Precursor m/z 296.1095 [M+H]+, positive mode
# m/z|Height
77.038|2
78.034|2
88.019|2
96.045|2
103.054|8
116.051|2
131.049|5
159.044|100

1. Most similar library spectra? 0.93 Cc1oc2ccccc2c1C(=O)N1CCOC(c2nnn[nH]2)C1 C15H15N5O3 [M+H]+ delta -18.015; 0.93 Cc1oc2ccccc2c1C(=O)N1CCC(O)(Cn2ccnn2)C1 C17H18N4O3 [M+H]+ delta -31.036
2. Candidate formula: C15H15F2NO3
3. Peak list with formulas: 159.044 C10H7O2+, 131.049 C9H7O+, 103.054 C8H7+
4. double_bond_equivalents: 8
5. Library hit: (3S)-3-(difluoromethoxy)-1-(2-methyl-1-benzofuran-3-carbonyl)pyrrolidine
6. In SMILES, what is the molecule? Cc1oc2ccccc2c1C(=O)N1CCC(OC(F)F)C1
7. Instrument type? Bruker timsTOF Pro 2
8. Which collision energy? 40 eV
9. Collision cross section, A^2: 163.0
